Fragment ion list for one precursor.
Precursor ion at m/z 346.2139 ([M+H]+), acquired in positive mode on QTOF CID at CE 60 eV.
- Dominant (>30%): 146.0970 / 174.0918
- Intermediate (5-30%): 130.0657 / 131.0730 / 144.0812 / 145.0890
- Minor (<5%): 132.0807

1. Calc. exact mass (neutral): 345.2052
2. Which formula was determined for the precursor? C19H28N3O3+
3. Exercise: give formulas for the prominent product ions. 174.0918 C11H12NO+; 146.0970 C10H12N+; 130.0657 C9H8N+
4. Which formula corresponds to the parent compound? C19H27N3O3
5. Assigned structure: CNC(=O)C1(COC)CCCN1Cc1ccc2c(c1)CCC(=O)N2C
